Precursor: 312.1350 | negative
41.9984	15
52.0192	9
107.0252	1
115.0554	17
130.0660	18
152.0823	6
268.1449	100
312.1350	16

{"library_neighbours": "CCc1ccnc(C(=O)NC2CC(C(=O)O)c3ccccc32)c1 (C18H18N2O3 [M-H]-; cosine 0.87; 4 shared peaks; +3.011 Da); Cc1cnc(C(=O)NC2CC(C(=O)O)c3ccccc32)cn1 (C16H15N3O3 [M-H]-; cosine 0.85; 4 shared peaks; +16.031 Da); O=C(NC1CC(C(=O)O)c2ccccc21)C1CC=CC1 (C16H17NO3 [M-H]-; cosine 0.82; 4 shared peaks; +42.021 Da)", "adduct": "[M-H]-", "formula": "C17H19N3O3", "fragments": "268.1449 C16H18N3O-; 130.0660 C9H8N-; 115.0554 C9H7-; 52.0192 C3H2N-; 41.9984 CNO-", "diagnostic_ions": "41.9984 = cyanate", "rdbe": "10", "groups": "carboxylic acid; amide; benzene ring; pyrazole", "smiles": "C(=O)(Cc1ccn(CC)n1)NC1CC(C(=O)O)c2ccccc21", "instrument": "Orbitrap ID-X, MSn scans merged into one pseudo-MS2", "collision_energy": "stepped or merged NCE 15/20/40/60"}
